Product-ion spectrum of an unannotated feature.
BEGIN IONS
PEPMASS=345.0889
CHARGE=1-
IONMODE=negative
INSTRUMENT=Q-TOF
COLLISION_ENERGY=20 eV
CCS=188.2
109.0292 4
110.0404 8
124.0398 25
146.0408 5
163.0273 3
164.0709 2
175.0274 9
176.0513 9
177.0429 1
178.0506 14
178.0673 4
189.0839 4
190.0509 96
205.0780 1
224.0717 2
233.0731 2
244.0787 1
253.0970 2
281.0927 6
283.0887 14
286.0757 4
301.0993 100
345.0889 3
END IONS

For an [M-H]- ion, the uncharged species has mass 345.0889 + 1.0073 = 346.0962 Da.
Accurate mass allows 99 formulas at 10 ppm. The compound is C17H15FN2O5 (-0.9 ppm, 11 rings plus double bonds).
The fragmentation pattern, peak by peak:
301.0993 C16H14FN2O3-, loss of carbon dioxide (CO2)
283.0887 C16H12FN2O2-, loss of CH2O3
281.0927 C16H13N2O3-, loss of CHFO2
190.0509 C10H8NO3-, loss of C7H6FNO2
178.0506 C9H8NO3-, loss of C8H6FNO2
176.0513 C10H7FNO-, loss of C7H7NO4
175.0274 C9H5NO3-, loss of C8H9FNO2
124.0398 C6H6NO2-, loss of C11H8FNO3
110.0404 C6H5FN-, loss of C11H9NO5
Result: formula C17H15FN2O5, SMILES CN(C(=O)c1ccc(C(=O)O)o1)C1CCN(c2ccccc2F)C1=O
